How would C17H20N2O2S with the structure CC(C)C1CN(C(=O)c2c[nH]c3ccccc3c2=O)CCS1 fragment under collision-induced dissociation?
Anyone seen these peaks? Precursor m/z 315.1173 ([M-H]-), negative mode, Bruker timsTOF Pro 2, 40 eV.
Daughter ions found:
strong (>30%): 144.045 213.067 255.115
medium (5-30%): 143.037 171.032 240.091
weak (<5%): 144.085 170.061 186.056 187.052 239.083
CCS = 174.2
